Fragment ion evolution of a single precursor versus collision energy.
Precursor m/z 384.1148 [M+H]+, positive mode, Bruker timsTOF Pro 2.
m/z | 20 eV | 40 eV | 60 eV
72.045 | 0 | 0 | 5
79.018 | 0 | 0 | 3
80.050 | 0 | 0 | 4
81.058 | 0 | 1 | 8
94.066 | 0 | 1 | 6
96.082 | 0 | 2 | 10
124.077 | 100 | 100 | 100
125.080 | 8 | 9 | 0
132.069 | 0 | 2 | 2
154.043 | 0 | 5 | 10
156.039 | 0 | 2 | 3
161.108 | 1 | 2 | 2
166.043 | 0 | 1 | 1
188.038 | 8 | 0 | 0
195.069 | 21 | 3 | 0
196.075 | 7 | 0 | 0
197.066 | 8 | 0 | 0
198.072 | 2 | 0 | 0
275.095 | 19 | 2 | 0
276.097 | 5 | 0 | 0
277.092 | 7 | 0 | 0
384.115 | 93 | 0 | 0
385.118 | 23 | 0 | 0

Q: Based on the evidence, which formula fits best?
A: C17H22ClN3O3S
Q: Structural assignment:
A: CN(C)S(=O)(=O)c1ccc(CN2CCN(c3ccccc3Cl)CC2)o1
Q: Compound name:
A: 5-{[4-(2-chlorophenyl)piperazin-1-yl]methyl}-N,N-dimethylfuran-2-sulfonamide
